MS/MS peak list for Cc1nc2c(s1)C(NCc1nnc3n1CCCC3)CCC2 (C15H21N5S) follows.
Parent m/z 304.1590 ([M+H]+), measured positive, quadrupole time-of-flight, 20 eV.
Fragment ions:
124.087 38 C6H10N3+
136.087 63 C7H10N3+
152.053 286 C8H10NS+
153.114 999 C7H13N4+
304.157 27 C15H22N5S+
CCS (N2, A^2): 169.9
